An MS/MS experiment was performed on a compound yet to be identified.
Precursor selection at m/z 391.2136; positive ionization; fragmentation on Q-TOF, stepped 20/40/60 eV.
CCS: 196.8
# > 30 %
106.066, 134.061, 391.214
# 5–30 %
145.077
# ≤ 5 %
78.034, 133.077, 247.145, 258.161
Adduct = [M+H]+
Neutral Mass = 390.2056
Fragments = 145.077 C9H9N2+, 134.061 C8H8NO+, 106.066 C7H8N+, 78.034 C5H4N+
Formula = C23H26N4O2
Groups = amide, alcohol, benzene ring, pyridine, imidazole
Smiles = O=C(CCc1ccccn1)NC1CC(Cn2ccnc2-c2ccccc2)CC1O
